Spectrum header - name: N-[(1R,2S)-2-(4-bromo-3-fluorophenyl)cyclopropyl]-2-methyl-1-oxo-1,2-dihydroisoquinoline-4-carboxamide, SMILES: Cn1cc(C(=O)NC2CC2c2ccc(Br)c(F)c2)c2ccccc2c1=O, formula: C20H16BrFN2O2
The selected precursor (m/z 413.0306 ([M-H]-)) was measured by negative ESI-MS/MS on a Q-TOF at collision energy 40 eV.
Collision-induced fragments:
strong (>30%): 78.9191 158.0617 213.0679 225.0679
medium (5-30%): 101.0414 130.0651 146.0629 161.0595 174.0551 186.0580 188.0692 198.0421 201.0679 210.0434 253.9632
